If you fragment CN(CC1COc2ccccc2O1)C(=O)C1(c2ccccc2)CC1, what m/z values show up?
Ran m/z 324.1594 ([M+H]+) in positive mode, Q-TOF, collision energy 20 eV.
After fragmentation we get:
117.0704 ... 100 / 145.0655 ... 58 / 147.0443 ... 7 / 296.1650 ... 6 /
324.1597 ... 39
Ion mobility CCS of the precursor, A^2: 172.8
